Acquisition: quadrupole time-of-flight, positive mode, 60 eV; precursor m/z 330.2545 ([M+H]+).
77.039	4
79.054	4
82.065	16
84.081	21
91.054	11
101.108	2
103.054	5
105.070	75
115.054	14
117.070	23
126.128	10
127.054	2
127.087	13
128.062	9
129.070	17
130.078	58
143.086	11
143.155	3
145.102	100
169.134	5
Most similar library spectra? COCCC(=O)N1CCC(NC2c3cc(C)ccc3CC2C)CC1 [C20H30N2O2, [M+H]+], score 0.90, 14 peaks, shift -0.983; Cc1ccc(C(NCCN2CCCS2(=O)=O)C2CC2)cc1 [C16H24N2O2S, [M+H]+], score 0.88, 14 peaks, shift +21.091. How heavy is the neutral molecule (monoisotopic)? 329.2467. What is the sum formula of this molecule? C20H31N3O. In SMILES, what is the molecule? Cc1ccc2c(c1)C(NC(=O)NCC1CCN(C(C)C)C1)CCC2.
